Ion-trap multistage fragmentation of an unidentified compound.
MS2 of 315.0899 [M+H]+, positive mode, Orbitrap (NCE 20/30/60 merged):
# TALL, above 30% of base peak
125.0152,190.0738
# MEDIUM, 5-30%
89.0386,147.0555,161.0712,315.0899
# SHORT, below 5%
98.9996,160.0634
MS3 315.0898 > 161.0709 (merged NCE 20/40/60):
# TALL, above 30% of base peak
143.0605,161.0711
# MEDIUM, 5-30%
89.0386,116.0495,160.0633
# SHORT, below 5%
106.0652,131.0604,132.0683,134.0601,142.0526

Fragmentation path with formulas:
C17H16ClN2O2+ -(C8H7ClO)-> C9H9N2O+
Question: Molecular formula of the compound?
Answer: C17H15ClN2O2
Question: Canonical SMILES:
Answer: Nc1cc(OC)cc2ccc(OCc3cccc(Cl)c3)nc12
